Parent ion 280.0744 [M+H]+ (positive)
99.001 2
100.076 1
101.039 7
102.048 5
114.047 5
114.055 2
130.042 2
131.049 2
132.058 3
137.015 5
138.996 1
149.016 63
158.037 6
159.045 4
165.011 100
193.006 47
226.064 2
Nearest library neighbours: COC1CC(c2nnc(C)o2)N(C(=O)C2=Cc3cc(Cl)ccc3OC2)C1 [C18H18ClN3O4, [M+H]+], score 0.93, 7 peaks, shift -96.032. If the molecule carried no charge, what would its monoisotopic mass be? 279.0662. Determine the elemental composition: C14H14ClNO3. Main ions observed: 193.006 C10H6ClO2+, 165.011 C9H6ClO+, 159.045 C10H7O2+, 149.016 C9H6Cl+, 137.015 C8H6Cl+, 114.047 C9H6+, 102.048 C8H6+, 101.039 C8H5+. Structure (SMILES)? C1=C(C(=O)N2CCOCC2)COc2ccc(Cl)cc21. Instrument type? Bruker timsTOF Pro 2. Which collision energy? 40 eV.
